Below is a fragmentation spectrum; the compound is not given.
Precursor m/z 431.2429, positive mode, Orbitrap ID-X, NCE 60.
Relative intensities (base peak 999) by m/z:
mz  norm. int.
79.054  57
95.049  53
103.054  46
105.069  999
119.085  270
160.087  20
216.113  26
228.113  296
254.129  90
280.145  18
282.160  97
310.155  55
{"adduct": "[M+H]+", "formula": "C26H30N4O2", "groups": "amide; aniline nitrogen; benzene ring; piperidine", "smiles": "O=C(NC(C)c1ccccc1)C1CCN(c2nccnc2Oc2ccc(CC)cc2)CC1"}
